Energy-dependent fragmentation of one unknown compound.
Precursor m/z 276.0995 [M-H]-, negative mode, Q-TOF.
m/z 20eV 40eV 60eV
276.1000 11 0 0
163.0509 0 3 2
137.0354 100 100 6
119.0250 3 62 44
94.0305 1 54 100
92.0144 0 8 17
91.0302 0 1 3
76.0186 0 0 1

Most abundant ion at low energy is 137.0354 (C6H5N2O2-); at high energy it is 94.0305 (C5H4NO-).
Q: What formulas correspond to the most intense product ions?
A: 137.0354 C6H5N2O2-, 119.0250 C6H3N2O-, 94.0305 C5H4NO-, 92.0144 C5H2NO-
Q: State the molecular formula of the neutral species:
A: C13H15N3O4
Q: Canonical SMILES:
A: Oc1ncccc1C(=O)NC1CC(=O)N(C(C)C)C1=O
